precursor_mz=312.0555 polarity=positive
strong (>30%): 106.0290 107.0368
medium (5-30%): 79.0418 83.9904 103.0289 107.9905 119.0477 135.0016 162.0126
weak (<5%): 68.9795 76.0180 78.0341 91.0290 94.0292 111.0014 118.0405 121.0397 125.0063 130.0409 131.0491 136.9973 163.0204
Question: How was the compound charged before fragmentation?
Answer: [M+H]+
Question: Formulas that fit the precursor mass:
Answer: C9H12F2N3O5P (-0.1 ppm), C14H9N5O2S (+1.7 ppm), C11H8ClF2N7 (-5.0 ppm), C8H17ClF2NO5P (-6.0 ppm), C11H13N5O2S2 (-9.1 ppm); 72 CHNOPSFCl formulas within 10 ppm
Question: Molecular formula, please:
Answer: C14H9N5O2S
Question: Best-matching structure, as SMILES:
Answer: Cc1occc1-c1nnc(Sc2ccc3nccnc3n2)o1
Question: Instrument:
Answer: Bruker timsTOF Pro 2
Question: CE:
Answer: 60 eV
Question: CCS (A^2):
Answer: 167.2
